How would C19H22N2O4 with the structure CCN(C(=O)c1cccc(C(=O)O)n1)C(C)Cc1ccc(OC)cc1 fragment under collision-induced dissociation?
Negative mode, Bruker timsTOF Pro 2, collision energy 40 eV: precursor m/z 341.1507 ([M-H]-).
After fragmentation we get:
218.124	30
218.118	25	C13H16NO2-
188.072	23	C11H10NO2-
183.069	137
159.030	37
149.073	710	C8H9N2O-
147.084	30
147.079	69
132.058	140	C9H8O-
107.057	27
106.043	999	C7H6O-
78.036	868	C5H4N-
CCS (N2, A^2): 184.8
